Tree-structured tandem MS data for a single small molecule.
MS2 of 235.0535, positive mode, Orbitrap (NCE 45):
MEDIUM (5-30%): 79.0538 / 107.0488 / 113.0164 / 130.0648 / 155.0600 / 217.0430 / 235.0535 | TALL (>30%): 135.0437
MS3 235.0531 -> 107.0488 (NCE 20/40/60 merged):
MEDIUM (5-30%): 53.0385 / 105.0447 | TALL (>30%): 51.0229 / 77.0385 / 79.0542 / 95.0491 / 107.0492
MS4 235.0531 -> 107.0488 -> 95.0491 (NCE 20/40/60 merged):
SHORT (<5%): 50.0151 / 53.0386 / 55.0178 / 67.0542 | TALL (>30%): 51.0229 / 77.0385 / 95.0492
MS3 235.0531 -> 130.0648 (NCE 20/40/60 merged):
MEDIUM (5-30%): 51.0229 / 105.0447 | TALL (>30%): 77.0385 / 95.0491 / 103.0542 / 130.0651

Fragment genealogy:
C11H11N2O2S+ -(C4H4N2OS)-> C7H7O+ -(C)-> C6H7O+
How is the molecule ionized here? [M+H]+
Write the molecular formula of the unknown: C11H10N2O2S
What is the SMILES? Nc1ncc(Cc2cccc(C(=O)O)c2)s1
Title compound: 3-[(2-amino-1,3-thiazol-5-yl)methyl]benzoic acid
